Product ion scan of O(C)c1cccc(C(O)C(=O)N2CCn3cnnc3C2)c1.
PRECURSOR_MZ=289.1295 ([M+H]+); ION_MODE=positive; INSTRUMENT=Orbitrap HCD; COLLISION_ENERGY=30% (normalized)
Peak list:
strong (>30%): 121.064 [C8H9O+] 123.066 [C5H7N4+] 243.124 [C13H15N4O+]
medium (5-30%): 125.082 [C5H9N4+] 135.080 145.064 160.075 [C10H10NO+] 174.091 [C11H12NO+] 202.086 [C12H12NO2+] 215.118 271.119 [C14H15N4O2+] 289.130 [C14H17N4O3+]
